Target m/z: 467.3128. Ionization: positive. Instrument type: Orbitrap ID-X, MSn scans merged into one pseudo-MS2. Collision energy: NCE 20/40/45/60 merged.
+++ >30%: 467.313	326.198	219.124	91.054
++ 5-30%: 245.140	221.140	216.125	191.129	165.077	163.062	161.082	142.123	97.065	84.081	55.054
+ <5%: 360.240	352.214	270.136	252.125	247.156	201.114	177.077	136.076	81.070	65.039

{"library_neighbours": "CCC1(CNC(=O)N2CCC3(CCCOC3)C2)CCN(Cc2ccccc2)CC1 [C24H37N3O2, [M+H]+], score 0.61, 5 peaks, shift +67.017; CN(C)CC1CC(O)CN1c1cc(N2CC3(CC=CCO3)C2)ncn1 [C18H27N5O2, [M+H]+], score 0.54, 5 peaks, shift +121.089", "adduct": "[M+H]+", "formula": "C26H38N6O2", "fragments": "326.198 C18H24N5O+, 245.140 C13H17N4O+, 221.140 C11H17N4O+, 219.124 C11H15N4O+, 191.129 C10H15N4+, 142.123 C8H16NO+, 91.054 C7H7+, 84.081 C5H10N+", "smiles": "CC(C)CNc1nc(N2CCN(CC3CCCOC3)CC2)ncc1C(=O)NCc1ccccc1"}
